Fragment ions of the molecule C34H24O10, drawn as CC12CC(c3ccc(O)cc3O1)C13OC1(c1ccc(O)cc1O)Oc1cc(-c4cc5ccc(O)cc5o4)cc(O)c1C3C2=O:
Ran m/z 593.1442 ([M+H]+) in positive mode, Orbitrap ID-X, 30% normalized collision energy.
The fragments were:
137.0232	240	C7H5O3+
161.0596	999	C10H9O2+
213.0548	44	C13H9O3+
241.0495	33	C14H9O4+
255.0654	23	C15H11O4+
345.0758	75	C21H13O5+
351.0864	35	C20H15O6+
399.0864	48	C24H15O6+
455.1126	70	C27H19O7+
457.0919	227	C26H17O8+
465.0968	55	C28H17O7+
483.1070	121	C28H19O8+
